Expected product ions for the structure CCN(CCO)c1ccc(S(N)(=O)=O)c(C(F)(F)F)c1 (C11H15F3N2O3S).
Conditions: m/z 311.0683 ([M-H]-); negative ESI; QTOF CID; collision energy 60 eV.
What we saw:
(77.966,1.00)(NO2S-) (172.038,0.60)(C8H5F3N-) (187.050,0.47) (117.045,0.42) (100.020,0.31) (147.036,0.16) (188.033,0.11) (144.019,0.11)(C7H3F3-)
Collision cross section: 168.6
